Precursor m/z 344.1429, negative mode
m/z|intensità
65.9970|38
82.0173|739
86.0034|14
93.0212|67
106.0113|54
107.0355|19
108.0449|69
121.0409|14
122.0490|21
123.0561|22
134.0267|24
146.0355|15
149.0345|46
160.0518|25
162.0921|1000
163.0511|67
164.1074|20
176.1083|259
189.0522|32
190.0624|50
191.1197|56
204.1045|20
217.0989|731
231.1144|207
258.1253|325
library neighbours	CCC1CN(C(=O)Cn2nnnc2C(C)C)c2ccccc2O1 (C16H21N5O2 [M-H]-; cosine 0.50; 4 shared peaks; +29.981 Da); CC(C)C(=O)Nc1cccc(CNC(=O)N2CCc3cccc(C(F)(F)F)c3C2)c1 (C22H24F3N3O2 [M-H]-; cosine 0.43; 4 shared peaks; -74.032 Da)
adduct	[M+HCOO]-
formula	C14H19F2N3O2
groups	urea; pyridine
smiles	O=C(NCc1ccnc(OC2CCCC2)c1)NCC(F)F
instrument	Bruker timsTOF Pro 2
collision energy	40 eV
ccs	185.2
